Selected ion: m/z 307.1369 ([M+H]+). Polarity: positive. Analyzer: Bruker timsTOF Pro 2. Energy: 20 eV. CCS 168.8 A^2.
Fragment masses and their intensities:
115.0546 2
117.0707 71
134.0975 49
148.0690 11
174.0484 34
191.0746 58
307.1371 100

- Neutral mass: 306.1292
- Major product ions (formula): 191.0746 C6H9F2N4O+; 174.0484 C6H6F2N3O+; 148.0690 C5H8F2N3+
- Predicted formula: C15H16F2N4O
- Rings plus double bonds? 9
- Please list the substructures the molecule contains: urea; benzene ring; pyrazole
- Proposed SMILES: O=C(Nc1ccn(CC(F)F)n1)NC1Cc2ccccc2C1
- Proper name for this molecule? 3-[1-(2,2-difluoroethyl)-1H-pyrazol-3-yl]-1-(2,3-dihydro-1H-inden-2-yl)urea
